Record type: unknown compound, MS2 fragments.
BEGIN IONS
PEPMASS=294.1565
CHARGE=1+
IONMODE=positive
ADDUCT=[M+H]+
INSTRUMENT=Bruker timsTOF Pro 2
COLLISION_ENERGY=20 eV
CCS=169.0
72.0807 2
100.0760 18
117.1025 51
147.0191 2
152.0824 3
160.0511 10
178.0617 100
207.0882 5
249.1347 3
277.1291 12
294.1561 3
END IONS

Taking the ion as [M+H]+, the neutral mass is 294.1565 - 1.0073 = 293.1492 Da.
There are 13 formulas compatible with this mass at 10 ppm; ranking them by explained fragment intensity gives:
C13H19N5O3 +1.5 ppm, 100%
C10H20FN5O4 -2.4 ppm, 96%
C8H20ClN9O +4.4 ppm, 94%
C11H18F3N5O +9.8 ppm, 94%
best_formula=C13H19N5O3 ppm_error=+1.5 rdbe=7
Annotated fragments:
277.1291 C13H17N4O3+, loss of ammonia (H3N)
178.0617 C8H8N3O2+, loss of C5H12N2O
160.0511 C8H6N3O+, loss of C5H14N2O2
117.1025 C5H13N2O+, loss of C8H7N3O2
100.0760 C5H10NO+, loss of C8H10N4O2
Fragment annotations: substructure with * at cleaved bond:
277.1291 *C(=O)C(C)(C)CNC(=O)Nc1cccc(C(=O)NC)n1
178.0617 *C(=O)Nc1cccc(C(=O)NC)n1
117.1025 *NCC(C)(C)C(N)=O
100.0760 *CC(C)(C)C(N)=O
What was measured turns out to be C(C)(C)(CNC(=O)Nc1cccc(C(=O)NC)n1)C(N)=O, i.e. C13H19N5O3.
